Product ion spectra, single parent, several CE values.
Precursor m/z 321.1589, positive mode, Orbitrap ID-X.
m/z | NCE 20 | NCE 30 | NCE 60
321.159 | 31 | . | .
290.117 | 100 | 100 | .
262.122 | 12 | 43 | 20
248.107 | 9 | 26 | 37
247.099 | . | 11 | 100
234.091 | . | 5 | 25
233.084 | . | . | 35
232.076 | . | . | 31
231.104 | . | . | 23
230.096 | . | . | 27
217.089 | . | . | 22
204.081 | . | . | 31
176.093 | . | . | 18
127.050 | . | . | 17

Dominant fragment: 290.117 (C19H16NO2+) at low energy, 247.099 (C17H13NO+) at high energy.
What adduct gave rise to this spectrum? [M+H]+
Formula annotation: C20H20N2O2
Annotated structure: COc1cccc(-c2[nH]c3ccccc3c2C2CCC(=O)N2C)c1
